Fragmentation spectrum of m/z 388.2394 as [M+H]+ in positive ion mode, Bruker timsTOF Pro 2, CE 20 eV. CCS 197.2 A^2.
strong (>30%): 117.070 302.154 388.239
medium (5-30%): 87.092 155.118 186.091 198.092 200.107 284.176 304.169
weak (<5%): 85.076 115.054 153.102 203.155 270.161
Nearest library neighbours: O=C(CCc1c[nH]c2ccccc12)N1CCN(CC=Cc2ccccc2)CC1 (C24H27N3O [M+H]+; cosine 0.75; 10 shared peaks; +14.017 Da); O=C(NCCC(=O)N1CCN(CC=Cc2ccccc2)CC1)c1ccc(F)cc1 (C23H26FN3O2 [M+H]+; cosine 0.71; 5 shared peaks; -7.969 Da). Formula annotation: C25H29N3O. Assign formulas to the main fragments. 284.176 C17H22N3O+, 270.161 C16H20N3O+, 200.107 C13H14NO+, 198.092 C13H12NO+, 186.091 C12H12NO+, 155.118 C8H15N2O+, 117.070 C9H9+, 87.092 C4H11N2+. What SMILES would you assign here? O=C(CCCc1c[nH]c2ccccc12)N1CCN(CC=Cc2ccccc2)CC1.
